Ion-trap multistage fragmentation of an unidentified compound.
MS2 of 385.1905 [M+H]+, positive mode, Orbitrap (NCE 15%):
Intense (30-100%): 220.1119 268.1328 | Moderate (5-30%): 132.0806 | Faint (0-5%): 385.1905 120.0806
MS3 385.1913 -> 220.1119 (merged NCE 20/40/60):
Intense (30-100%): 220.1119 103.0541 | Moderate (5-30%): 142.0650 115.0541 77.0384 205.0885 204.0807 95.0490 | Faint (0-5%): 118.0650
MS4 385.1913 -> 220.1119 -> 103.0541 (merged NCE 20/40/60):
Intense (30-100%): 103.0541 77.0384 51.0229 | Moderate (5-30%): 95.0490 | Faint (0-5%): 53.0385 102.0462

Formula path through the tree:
C25H25N2O2+ -(C9H11NO2)-> C16H14N+ -(C8H7N)-> C8H7+
Question: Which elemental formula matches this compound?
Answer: C25H24N2O2
Question: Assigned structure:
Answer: c1cccc(C(CNC(=O)COc2cccc(C)c2)c2c[nH]c3ccccc23)c1
Question: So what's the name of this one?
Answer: N-[2-(1H-indol-3-yl)-2-phenylethyl]-2-(3-methylphenoxy)acetamide
